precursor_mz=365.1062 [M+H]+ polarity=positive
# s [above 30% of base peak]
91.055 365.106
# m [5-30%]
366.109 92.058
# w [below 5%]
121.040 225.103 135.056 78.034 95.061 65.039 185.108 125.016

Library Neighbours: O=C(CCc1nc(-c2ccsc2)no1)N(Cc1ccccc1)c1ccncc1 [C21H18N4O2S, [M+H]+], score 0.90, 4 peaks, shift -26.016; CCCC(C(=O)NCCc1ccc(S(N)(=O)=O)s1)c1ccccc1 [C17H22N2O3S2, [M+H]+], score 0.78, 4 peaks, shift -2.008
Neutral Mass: 364.0979
Formula: C21H17ClN2O2
Fragments: 225.103 C14H13N2O+, 135.056 C7H7N2O+, 121.040 C6H5N2O+, 91.055 C7H7+
Smiles: O=C(C1Cc2cc(Cl)ccc2O1)N(Cc1ccccc1)c1ccccn1
Instrument: Bruker timsTOF Pro 2
Collision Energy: stepped 20/40/60 eV
Ccs: 188.0
